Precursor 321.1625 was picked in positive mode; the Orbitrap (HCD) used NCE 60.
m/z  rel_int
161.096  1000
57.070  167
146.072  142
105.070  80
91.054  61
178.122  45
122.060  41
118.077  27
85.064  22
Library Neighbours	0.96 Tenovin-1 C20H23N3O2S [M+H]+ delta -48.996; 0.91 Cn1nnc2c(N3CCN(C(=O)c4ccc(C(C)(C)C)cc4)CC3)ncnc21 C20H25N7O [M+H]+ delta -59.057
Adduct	[M+H]+
Formula	C17H24N2O2S
Fragments	161.096 C11H13O+; 146.072 C10H10O+; 57.070 C4H9+
Smiles	CC(C)(C)c1ccc(C(=O)NC(=S)NCC2CCCO2)cc1
